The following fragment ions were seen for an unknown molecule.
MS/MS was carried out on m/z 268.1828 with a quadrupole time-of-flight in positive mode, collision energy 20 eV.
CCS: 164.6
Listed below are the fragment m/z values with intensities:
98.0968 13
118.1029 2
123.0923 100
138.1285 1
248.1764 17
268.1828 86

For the [M+H]+ case the neutral comes to 268.1828 - 1.0073 = 267.1755 Da.
The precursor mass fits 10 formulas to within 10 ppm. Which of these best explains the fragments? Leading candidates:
C11H23F2N3O2 -1.2 ppm, 99%
C12H27FNO2P -3.1 ppm, 99%
C14H22FN3O +3.1 ppm, 100%
C11H26FN3OS -9.5 ppm, 99%
Both C14H22FN3O and C11H23F2N3O2 annotate the same product ions, yet the formula is C14H22FN3O (+3.1 ppm, RDBE 5).
Identify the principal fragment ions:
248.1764 C14H22N3O+, loss of hydrogen fluoride (FH)
98.0968 C6H12N+, loss of C8H11FN2O
Solution: 1-(3-fluoro-3-methylpiperidin-1-yl)-2-methyl-2-(1-methyl-1H-pyrazol-4-yl)propan-1-one (C14H22FN3O), SMILES Cn1cc(C(C)(C)C(=O)N2CCCC(C)(F)C2)cn1.
Remember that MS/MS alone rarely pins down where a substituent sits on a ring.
